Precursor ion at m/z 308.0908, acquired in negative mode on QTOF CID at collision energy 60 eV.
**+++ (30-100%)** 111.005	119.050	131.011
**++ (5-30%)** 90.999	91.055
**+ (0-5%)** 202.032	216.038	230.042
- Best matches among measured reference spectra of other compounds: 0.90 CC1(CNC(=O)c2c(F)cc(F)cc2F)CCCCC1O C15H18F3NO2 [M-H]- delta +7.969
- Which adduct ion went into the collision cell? [M-H]-
- Elemental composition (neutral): C16H14F3NO2
- Annotate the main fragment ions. 131.011 C6H2F3-, 119.050 C8H7O-, 111.005 C6HF2-, 91.055 C7H7-, 90.999 C6F-
- Which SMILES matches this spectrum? CC(c1cccc(O)c1)N(C)C(=O)c1ccc(F)c(F)c1F
- Which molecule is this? 2,3,4-trifluoro-N-[1-(3-hydroxyphenyl)ethyl]-N-methylbenzamide
